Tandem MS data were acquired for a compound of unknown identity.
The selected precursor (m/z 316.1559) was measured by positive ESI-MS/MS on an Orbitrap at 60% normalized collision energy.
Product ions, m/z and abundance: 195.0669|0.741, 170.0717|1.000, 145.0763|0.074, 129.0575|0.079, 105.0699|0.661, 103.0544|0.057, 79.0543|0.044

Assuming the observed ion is [M+H]+, M is 316.1559 - 1.0073 = 315.1486 Da.
At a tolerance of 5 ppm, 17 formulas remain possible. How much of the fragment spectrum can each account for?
C19H17N5 +0.7 ppm, 100%
C15H22FNO5 +1.3 ppm, 57%
C16H18FN5O -2.9 ppm, 100%
Coverage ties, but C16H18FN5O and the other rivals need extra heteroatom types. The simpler C19H17N5 is right (+0.7 ppm; RDBE 14).
Fragment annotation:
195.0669 C11H7N4+, loss of C8H11N
170.0717 C10H8N3+, loss of C9H10N2
145.0763 C9H9N2+, loss of C10H9N3
129.0575 C9H7N+, loss of C10H11N4
105.0699 C8H9+, loss of C11H9N5
103.0544 C8H7+, loss of C11H11N5
79.0543 C6H7+, loss of C13H11N5
Explained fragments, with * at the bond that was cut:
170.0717 *C(=NC(C)c1ccccc1)NC#N
145.0763 *Nc1cccc2ncccc12
129.0575 *c1cccc2ncccc12
105.0699 *C(C)c1ccccc1
The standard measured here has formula C19H17N5 and structure CC(N=C(NC#N)Nc1cccc2ncccc12)c1ccccc1.
